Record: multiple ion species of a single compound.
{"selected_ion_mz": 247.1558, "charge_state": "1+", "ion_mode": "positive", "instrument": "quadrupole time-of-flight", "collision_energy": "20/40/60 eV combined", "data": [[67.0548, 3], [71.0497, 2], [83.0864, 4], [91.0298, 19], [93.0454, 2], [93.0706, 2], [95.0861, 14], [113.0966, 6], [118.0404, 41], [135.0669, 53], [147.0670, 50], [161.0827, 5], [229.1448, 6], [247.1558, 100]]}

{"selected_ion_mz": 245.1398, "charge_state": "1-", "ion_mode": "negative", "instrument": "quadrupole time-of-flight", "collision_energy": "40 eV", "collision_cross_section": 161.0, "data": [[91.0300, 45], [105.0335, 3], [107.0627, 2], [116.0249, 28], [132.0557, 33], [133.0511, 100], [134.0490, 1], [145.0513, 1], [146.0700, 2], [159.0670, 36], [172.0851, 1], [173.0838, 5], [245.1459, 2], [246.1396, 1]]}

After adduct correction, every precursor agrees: 246.1485 from 247.1558 as [M+H]+; 246.1471 from 245.1398 as [M-H]-.
{"formula": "C13H18N4O", "fragments": "from the [M+H]+ precursor, 147.0670 C7H7N4+; 135.0669 C6H7N4+; 118.0404 C6H4N3+; 95.0861 C7H11+; 91.0298 C5H3N2+", "smiles": "CC(CC1CCOC1)Nc1ccc(C#N)c(N)n1"}
